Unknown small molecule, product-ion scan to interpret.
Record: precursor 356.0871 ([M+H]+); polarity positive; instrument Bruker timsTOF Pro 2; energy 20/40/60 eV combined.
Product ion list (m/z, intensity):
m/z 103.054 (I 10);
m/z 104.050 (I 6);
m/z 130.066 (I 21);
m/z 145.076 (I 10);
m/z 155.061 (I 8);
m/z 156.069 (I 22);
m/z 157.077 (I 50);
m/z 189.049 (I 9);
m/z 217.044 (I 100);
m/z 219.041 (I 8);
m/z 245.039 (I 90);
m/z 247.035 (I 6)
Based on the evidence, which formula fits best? C18H14FN3O2S
SMILES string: O=C(CSc1nccn(-c2ccccc2)c1=O)Nc1ccccc1F
Chemical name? N-(2-fluorophenyl)-2-[(3-oxo-4-phenyl-3,4-dihydropyrazin-2-yl)sulfanyl]acetamide
